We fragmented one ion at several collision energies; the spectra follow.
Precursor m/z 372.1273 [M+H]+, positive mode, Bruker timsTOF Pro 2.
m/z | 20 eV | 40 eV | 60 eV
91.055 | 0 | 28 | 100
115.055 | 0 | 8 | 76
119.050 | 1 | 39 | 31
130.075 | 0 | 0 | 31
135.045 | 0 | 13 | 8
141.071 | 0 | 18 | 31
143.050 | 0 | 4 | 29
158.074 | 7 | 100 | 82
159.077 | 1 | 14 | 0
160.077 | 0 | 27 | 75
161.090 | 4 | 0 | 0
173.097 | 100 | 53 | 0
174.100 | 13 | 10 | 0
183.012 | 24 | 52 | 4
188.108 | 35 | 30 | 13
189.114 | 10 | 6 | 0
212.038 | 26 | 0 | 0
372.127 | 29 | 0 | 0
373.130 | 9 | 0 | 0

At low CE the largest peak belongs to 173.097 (C12H13O+); by high CE, 91.055 (C7H7+) is largest.
- Elemental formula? C20H21NO4S
- What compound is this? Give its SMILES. COc1ccc2c(c1)C1(CC1)CN(S(=O)(=O)c1cccc3c1OCC3)C2
- Name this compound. 2'-(2,3-dihydro-1-benzofuran-7-sulfonyl)-6'-methoxy-2',3'-dihydro-1'H-spiro[cyclopropane-1,4'-isoquinoline]
